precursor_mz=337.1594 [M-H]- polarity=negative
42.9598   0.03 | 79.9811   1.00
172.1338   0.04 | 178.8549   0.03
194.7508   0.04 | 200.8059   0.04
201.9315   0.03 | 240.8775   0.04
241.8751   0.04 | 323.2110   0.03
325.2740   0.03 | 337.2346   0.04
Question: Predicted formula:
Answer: C17H26N2O3S
Question: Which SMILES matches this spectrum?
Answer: CC(C)(CC(=O)N1CCC(CS(N)(=O)=O)CC1)c1ccccc1
Question: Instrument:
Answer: Bruker timsTOF Pro 2
Question: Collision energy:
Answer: 60 eV
Question: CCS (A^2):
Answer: 194.5
